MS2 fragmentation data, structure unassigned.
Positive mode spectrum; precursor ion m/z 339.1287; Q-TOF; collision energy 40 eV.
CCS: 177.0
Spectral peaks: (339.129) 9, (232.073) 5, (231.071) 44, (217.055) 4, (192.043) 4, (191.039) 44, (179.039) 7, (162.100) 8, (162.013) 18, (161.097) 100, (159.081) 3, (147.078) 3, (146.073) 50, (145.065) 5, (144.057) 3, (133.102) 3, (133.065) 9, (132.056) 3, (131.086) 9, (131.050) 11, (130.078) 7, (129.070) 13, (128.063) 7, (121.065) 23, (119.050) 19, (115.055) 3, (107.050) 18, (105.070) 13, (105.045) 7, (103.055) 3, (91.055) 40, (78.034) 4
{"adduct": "[M+H]+", "fragments": "231.071 C11H11N4S+; 191.039 C8H7N4S+; 162.013 C7H4N3S+; 161.097 C11H13O+; 121.065 C8H9O+; 119.050 C8H7O+; 107.050 C7H7O+; 91.055 C7H7+", "diagnostic_ions": "91.055 = benzyl/tropylium", "formula": "C18H18N4OS", "rdbe": "12", "groups": "methoxy, aniline nitrogen, benzene ring, pyridine, pyrrolidine", "smiles": "COc1ccccc1C1CCCN1c1nnc(-c2ccccn2)s1"}
